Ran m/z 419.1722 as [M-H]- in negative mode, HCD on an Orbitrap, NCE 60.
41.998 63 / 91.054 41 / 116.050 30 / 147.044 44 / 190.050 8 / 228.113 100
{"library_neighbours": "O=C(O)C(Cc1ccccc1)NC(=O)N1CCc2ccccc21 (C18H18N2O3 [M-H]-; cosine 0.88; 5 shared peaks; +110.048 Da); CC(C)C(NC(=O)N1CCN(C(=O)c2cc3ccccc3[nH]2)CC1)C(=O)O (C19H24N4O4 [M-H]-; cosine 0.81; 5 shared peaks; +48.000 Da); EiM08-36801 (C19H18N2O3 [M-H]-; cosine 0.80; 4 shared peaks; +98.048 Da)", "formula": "C23H24N4O4", "precursor_ion": "C23H23N4O4-", "fragments": "190.050 C10H8NO3-, 41.998 CNO-", "smiles": "O=C(O)C(Cc1ccccc1)NC(=O)N1CCN(C(=O)c2c[nH]c3ccccc23)CC1"}
